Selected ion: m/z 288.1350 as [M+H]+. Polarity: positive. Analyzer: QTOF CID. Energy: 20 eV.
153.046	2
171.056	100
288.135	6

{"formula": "C15H17N3O3", "precursor_ion": "C15H18N3O3+", "fragments": "171.056 C10H7N2O+", "smiles": "O=C(c1ccccc1-c1cn[nH]c1)N1CCOC(CO)C1"}
